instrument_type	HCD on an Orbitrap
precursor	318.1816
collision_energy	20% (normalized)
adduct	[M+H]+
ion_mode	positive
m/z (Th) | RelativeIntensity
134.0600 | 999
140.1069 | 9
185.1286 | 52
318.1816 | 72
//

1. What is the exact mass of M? 317.1739
2. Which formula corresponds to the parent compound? C17H23N3O3
3. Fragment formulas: 185.1286 C9H17N2O2+, 134.0600 C8H8NO+
4. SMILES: CNc1ccccc1C(=O)N1CCN(C(=O)C2CCCO2)CC1
